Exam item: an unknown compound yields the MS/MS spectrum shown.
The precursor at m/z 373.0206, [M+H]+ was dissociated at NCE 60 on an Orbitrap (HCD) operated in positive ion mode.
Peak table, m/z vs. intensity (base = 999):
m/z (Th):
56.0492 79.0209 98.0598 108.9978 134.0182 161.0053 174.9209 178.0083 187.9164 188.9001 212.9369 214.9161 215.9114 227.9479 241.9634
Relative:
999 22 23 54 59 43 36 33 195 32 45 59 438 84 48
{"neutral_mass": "372.0143", "formula": "C14H17BrN2O3S", "groups": "ester, urea, thiophene, aryl bromide", "smiles": "CC1=C(C(=O)OC(C)C)C(c2ccc(Br)s2)NC(=O)N1C"}
